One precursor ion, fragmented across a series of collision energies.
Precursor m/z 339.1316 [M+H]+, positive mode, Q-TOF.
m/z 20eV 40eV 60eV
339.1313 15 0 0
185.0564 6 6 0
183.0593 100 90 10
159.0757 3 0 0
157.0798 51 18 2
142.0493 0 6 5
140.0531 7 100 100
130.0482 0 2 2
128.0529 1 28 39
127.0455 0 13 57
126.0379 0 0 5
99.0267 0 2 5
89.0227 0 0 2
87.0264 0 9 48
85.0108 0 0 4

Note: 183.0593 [C8H11N2OS+] is the top peak at low CE, replaced by 140.0531 [C7H10NS+] once the energy is high.
Q: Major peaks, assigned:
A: 183.0593 C8H11N2OS+; 157.0798 C7H13N2S+; 140.0531 C7H10NS+; 128.0529 C6H10NS+; 127.0455 C6H9NS+
Q: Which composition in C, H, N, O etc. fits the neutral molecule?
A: C15H22N4OS2
Q: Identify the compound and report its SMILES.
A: Cc1nc(C)c(CCNC(=O)NCCc2nc(C)c(C)s2)s1
